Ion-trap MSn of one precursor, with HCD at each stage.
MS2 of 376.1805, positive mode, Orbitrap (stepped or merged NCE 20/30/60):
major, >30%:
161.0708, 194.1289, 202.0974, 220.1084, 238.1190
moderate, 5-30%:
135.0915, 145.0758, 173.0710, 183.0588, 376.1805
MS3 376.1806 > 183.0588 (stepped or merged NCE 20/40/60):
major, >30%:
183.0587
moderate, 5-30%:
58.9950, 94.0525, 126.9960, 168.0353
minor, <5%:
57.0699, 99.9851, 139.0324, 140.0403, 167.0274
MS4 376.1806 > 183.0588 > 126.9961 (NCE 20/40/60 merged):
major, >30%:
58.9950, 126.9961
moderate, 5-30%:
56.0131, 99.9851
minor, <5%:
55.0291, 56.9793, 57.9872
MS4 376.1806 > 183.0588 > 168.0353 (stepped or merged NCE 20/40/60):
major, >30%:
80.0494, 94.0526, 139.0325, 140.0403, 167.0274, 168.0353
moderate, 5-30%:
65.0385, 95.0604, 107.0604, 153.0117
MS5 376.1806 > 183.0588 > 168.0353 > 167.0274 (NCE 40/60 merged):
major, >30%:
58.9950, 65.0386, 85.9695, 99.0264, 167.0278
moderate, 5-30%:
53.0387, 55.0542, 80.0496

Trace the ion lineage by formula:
C18H26N5O2S+ -(C10H15N3O)-> C8H11N2OS+ -(C4H8)-> C4H3N2OS+
C18H26N5O2S+ -(C10H15N3O)-> C8H11N2OS+ -(CH3)-> C7H8N2OS+ -(H)-> C7H7N2OS+
ADDUCT: [M+H]+
FORMULA: C18H25N5O2S
SMILES: c12c(C(=O)Nc3ncc(C(C)(C)C)s3)cnn1CCC(CNC(C)=O)C2
